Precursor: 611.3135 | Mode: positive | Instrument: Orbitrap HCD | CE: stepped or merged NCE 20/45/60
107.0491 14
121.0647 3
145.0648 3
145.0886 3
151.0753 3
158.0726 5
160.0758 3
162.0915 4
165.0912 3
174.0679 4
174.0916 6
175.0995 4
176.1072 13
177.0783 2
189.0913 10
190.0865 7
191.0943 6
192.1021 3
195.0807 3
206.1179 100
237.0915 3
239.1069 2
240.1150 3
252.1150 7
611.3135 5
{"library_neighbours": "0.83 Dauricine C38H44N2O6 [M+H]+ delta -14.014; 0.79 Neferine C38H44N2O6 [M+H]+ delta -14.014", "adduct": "[M+H]+", "formula": "C37H42N2O6", "fragments": "252.1150 C17H16O2+, 206.1179 C12H16NO2+, 191.0943 C11H13NO2+, 190.0865 C11H12NO2+, 189.0913 C12H13O2+, 176.1072 C11H14NO+, 174.0916 C11H12NO+, 107.0491 C7H7O+", "smiles": "COc1cc2c(cc1OC)C(Cc1ccc(O)c(Oc3cc4c(cc3OC)CCN(C)C4Cc3ccc(O)cc3)c1)N(C)CC2", "name": "Liensinine", "main_genus": "Nelumbo"}
